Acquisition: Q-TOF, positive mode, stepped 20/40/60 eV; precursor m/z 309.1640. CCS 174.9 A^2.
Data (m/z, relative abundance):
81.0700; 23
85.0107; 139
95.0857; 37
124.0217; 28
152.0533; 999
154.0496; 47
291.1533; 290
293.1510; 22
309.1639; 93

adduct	[M+H]+
neutral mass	308.1558
fragments	291.1533 C16H23N2OS+, 152.0533 C8H10NS+, 95.0857 C7H11+
neutral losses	H2O (water) to 291.1533
formula	C16H24N2O2S
groups	amide, alcohol, thiazole
smiles	CC(NC(=O)CC1(O)CCCCC1)c1csc(C2CC2)n1
